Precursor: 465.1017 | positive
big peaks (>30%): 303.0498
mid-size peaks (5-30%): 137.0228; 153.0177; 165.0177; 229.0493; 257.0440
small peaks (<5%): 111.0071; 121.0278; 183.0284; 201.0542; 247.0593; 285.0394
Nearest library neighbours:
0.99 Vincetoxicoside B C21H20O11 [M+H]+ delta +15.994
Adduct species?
[M+H]+
Formulas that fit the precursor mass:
C16H25N4O6PS2 (-1.9 ppm), C21H20O12 (-2.3 ppm), C11H21Cl2F2N10O2P (+2.7 ppm), C18H21FO13 (-4.7 ppm), C14H26ClFN4O6S2 (-4.8 ppm); 207 CHNOPSFCl formulas within 5 ppm
From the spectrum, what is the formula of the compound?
C21H20O12
Characteristic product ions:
153.0177 = flavonoid A-ring RDA ion (1,3A+)
Determine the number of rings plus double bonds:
12
Identify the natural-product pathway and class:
Shikimates and Phenylpropanoids > Flavonoids > Flavonols
Which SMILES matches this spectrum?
O=c1c(O)c(-c2ccc(O)c(O)c2)oc2cc(OC3OC(CO)C(O)C(O)C3O)cc(O)c12
Q: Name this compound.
Quercimeritrin
MS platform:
Orbitrap ID-X
Collision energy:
NCE 60
